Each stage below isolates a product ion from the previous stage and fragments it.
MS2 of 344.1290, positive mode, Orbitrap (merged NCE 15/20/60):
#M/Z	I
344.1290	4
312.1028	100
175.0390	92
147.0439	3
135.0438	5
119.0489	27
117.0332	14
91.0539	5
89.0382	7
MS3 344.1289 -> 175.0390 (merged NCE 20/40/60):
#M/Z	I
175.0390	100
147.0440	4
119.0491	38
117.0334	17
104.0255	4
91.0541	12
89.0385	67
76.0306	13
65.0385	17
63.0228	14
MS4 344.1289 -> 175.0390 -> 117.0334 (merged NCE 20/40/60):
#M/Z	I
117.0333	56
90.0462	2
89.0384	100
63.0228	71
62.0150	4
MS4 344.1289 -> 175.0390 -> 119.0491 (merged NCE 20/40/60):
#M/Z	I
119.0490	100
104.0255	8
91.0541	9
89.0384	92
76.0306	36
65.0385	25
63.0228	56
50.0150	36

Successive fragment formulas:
C19H19FNO4+ -(C9H12FNO)-> C10H7O3+ -(C2H2O2)-> C8H5O+
C19H19FNO4+ -(C9H12FNO)-> C10H7O3+ -(C2O2)-> C8H7O+
adduct: [M+H]+
formula: C19H18FNO4
smiles: C(=O)(NCC(OC)c1cccc(F)c1)c1cc2cccc(OC)c2o1
